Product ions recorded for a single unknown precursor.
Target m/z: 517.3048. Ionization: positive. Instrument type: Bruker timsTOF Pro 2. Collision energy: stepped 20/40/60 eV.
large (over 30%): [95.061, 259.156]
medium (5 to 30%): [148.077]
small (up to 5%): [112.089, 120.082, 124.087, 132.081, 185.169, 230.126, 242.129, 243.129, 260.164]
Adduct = [2M+H]+
Formula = C14H18N4O
Groups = amide, primary amine, benzene ring, pyrazole
Smiles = Cn1cc(CNC(=O)C(CN)c2ccccc2)cn1
